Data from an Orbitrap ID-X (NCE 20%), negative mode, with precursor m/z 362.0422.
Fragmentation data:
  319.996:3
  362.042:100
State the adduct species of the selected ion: [M-H]-
Neutral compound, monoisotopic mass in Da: 363.0495
Assign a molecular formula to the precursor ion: C15H14BrFN5-
Product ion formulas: 319.996 C12H8BrFN5-
Calculated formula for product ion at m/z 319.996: C12H8BrFN5-
Which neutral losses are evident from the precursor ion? C3H6 (propene) to 319.996
Which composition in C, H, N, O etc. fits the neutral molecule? C15H15BrFN5
IHD? 10
Functional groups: benzene ring; imidazole; aryl fluoride; aryl bromide
Connectivity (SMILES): Cc1nc(-c2cnc(-c3ccc(Br)cc3F)[nH]2)n(C(C)C)n1
